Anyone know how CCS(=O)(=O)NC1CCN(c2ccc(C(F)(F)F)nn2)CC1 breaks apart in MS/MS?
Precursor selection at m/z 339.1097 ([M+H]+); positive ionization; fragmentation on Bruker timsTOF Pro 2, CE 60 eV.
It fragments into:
202.059, 347 | 188.043, 126 | 176.044, 1000 | 156.037, 160 | 149.033, 208 | 128.031, 377 | 101.020, 102 | 79.029, 136
CCS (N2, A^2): 167.5
